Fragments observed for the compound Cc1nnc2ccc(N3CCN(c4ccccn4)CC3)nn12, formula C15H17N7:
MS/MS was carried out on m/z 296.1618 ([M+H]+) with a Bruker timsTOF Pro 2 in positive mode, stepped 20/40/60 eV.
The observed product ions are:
mz:78.034 intensity:17 assignment:C5H4N+
mz:80.050 intensity:3 assignment:C5H6N+
mz:105.045 intensity:3 assignment:C6H5N2+
mz:107.061 intensity:10 assignment:C6H7N2+
mz:119.061 intensity:7 assignment:C7H7N2+
mz:121.076 intensity:14 assignment:C7H9N2+
mz:131.061 intensity:3 assignment:C8H7N2+
mz:132.068 intensity:4 assignment:C8H8N2+
mz:135.067 intensity:13 assignment:C6H7N4+
mz:147.092 intensity:39 assignment:C9H11N2+
mz:176.094 intensity:17 assignment:C8H10N5+
mz:296.163 intensity:100 assignment:C15H18N7+
